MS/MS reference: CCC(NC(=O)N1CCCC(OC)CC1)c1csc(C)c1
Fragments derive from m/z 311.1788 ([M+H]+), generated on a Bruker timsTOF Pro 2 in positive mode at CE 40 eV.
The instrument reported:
tall, >30%: 98.097 111.027 139.058 | medium, 5-30%: 97.011 102.055 105.070 130.123 156.103 | short, <5%: 81.070 96.081 99.027 124.035 124.076
Collision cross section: 172.7
